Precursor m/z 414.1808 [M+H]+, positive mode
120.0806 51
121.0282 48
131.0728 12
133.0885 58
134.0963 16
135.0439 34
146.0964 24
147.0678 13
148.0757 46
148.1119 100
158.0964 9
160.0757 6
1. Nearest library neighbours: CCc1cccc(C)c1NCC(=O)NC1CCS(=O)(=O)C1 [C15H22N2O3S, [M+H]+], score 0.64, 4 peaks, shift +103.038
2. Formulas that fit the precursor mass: C25H23N3O3 (-1.0 ppm), C25H26ClF2N (+3.2 ppm), C16H31NO9S (+3.8 ppm); 60 CHNOPSFCl formulas within 5 ppm
3. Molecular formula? C25H23N3O3
4. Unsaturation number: 16
5. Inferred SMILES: CCc1cccc(C)c1NC(=O)COc1ccccc1C(=O)Nc1ccc(C#N)cc1
6. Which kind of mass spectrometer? Orbitrap ID-X
7. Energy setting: 60% (normalized)
